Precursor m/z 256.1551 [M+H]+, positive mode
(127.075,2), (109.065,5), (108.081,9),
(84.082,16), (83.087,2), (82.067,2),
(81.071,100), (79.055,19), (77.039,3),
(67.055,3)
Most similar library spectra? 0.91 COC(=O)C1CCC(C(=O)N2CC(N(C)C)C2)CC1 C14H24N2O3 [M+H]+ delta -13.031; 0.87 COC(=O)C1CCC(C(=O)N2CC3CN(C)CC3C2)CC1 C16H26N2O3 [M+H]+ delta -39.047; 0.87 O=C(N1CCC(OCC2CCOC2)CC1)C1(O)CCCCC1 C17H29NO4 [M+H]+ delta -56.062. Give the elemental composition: C13H21NO4. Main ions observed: 84.082 C5H10N+, 81.071 C6H9+, 79.055 C6H7+. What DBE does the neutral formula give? 4. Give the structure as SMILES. O=C(O)C1CCCC(C(=O)NCC2(CO)CC2)C1. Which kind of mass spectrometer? Bruker timsTOF Pro 2. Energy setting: 40 eV.
